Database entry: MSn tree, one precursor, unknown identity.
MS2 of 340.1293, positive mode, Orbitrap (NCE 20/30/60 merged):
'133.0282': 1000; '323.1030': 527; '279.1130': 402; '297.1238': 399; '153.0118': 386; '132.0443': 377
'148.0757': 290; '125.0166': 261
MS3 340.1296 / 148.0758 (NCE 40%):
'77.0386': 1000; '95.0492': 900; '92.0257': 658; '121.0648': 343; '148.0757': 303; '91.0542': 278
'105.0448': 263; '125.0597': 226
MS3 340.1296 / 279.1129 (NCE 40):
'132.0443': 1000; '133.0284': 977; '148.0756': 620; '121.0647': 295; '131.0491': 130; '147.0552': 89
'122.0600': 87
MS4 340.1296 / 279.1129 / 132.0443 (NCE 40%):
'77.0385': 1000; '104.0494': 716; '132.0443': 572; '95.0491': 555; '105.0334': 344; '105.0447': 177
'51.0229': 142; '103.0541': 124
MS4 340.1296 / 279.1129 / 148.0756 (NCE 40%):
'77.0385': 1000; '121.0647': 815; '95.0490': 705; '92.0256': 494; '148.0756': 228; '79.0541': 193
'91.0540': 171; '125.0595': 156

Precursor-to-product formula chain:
C18H18N3O4+, minus C9H8N2O3 gives C9H10NO+
C18H18N3O4+, minus CH3NO2 gives C17H15N2O2+, minus C9H9NO gives C8H6NO+
C18H18N3O4+, minus CH3NO2 gives C17H15N2O2+, minus C8H5NO gives C9H10NO+
Question: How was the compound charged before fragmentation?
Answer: [M+H]+
Question: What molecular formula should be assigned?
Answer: C18H17N3O4
Question: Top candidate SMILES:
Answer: COc1ccc(C(CC2OC(=O)c3ccccc32)=NNC(N)=O)cc1
